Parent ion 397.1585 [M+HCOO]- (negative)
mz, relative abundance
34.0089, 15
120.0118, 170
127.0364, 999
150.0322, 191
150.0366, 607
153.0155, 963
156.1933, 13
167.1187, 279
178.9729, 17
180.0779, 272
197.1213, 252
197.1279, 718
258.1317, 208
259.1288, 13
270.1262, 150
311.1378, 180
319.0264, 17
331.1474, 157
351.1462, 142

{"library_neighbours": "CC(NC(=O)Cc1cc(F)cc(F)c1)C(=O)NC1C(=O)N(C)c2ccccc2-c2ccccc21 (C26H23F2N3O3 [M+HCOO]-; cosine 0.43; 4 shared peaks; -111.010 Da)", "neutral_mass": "352.1598", "formula": "C18H22F2N2O3", "fragments": "197.1279 C10H17N2O2-; 167.1187 C9H15N2O-; 153.0155 C8H3F2O-; 150.0366 C8H5FNO-; 127.0364 C7H5F2-", "smiles": "N1(C(=O)Cc2cccc(F)c2F)CCC(C2OCCC2C(N)=O)CC1", "instrument": "Bruker timsTOF Pro 2", "collision_energy": "40 eV", "ccs": "190.8"}
